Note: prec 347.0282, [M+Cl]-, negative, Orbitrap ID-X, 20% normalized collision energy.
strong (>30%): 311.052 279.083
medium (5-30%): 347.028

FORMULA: C12H17BrN4O
PRECURSOR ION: C12H17BrClN4O-
SMILES: NC1CC2CC(C(=O)NCc3[nH]ncc3Br)CC12
